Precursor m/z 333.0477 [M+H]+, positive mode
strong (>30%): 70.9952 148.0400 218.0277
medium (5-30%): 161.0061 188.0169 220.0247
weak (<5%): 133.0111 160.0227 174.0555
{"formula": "C14H12N4O2S2", "fragments": "218.0277 C11H8NO2S+; 188.0169 C10H6NOS+; 160.0227 C9H6NS+", "smiles": "Cn1cnnc1SCc1csc(-c2ccc3c(c2)OCO3)n1", "instrument": "Bruker timsTOF Pro 2", "collision_energy": "40 eV", "ccs": "171.9"}
